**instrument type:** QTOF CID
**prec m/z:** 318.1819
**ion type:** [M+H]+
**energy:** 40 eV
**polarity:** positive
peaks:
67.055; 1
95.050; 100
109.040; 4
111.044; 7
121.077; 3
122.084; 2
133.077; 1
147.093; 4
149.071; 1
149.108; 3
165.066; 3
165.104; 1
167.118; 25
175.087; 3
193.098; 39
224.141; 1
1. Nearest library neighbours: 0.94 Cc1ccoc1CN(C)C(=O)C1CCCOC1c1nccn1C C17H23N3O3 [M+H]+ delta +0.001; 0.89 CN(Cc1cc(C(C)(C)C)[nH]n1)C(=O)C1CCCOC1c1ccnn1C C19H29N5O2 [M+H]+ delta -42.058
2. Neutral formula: C17H23N3O3
3. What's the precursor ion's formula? C17H24N3O3+
4. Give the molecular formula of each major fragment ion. 193.098 C10H13N2O2+; 167.118 C9H15N2O+; 111.044 C6H7O2+; 109.040 C5H5N2O+; 95.050 C6H7O+
5. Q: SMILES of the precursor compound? Cc1ccc(CN(C)C(=O)C2CCCOC2c2nccn2C)o1
